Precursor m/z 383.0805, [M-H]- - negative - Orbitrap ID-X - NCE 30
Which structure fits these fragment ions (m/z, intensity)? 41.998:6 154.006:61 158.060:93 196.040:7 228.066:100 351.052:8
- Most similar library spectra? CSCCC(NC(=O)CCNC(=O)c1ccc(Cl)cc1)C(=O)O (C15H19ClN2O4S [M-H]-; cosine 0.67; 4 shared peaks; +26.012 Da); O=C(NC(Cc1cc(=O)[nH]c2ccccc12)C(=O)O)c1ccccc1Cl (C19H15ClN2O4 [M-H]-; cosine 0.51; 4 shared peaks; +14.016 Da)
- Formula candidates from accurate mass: C20H17ClN2O4 (+0.2 ppm), C13H22ClF4O4P (-0.7 ppm), C20H23Cl2FS (-1.0 ppm), C14H20F3N2O3PS (-1.7 ppm), C18H22ClFN2S2 (-5.0 ppm); 87 CHNOPSFCl formulas within 5 ppm
- What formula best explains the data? C20H17ClN2O4
- SMILES: COC(=O)C(Cc1cc(=O)[nH]c2ccccc12)NC(=O)c1ccc(Cl)cc1
- Give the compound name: Rebamipide methyl ester
